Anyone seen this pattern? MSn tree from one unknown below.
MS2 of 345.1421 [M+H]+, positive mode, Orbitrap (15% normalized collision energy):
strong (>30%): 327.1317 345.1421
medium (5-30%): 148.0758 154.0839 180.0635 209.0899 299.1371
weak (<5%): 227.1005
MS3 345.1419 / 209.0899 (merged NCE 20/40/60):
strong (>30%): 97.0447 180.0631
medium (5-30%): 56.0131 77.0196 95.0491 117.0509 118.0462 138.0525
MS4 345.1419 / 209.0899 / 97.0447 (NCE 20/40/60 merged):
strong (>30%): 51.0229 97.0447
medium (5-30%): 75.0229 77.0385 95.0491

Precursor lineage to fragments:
C16H20F3N2O3+, minus C8H8O2 gives C8H12F3N2O+, minus C2H6F2N2O gives C6H6F+
- Provide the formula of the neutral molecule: C16H19F3N2O3
- Annotated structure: O=C(O)C(CNC(=O)N1CCC(C(F)(F)F)CC1)c1ccccc1
